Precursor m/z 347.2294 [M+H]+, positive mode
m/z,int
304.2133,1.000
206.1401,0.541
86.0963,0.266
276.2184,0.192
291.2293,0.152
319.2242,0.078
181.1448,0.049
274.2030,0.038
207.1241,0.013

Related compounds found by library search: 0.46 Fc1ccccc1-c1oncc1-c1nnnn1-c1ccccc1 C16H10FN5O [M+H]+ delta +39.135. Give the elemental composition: C16H26N8O. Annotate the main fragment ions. 181.1448 C9H17N4+; 86.0963 C5H12N+. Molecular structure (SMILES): CCC(C)C(C(=O)Nc1n[nH]c(CCC2CCCC2)n1)n1cnnn1. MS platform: Orbitrap ID-X. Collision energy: 20% (normalized).
